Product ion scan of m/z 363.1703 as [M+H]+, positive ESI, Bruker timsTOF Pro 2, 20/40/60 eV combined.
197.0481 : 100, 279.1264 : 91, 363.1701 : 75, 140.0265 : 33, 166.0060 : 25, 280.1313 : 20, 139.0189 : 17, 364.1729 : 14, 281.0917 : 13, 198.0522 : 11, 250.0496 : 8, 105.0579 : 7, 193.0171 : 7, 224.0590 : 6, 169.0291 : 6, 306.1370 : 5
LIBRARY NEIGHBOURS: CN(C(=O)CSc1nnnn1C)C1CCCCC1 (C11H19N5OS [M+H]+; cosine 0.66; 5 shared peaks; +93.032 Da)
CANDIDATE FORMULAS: C17H23ClN6O (+2.3 ppm), C13H27N6O2PS (-6.5 ppm), C14H29ClF2N2O2S (+6.6 ppm), C18H18N8O (+7.4 ppm), C19H32Cl2S (+7.9 ppm); 75 CHNOPSFCl formulas within 10 ppm
FORMULA: C17H23ClN6O
PRECURSOR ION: C17H24ClN6O+
FRAGMENTS: 281.0917 C11H14ClN6O+; 279.1264 C15H20ClN2O+; 197.0481 C9H10ClN2O+; 166.0060 C8H5ClNO+; 140.0265 C7H7ClN+
SMILES: CN(C(=O)c1ccc(NCc2nnnn2C)cc1Cl)C1CCCCC1
NAME: 2-chloro-N-cyclohexyl-N-methyl-4-{[(1-methyl-1H-1,2,3,4-tetrazol-5-yl)methyl]amino}benzamide
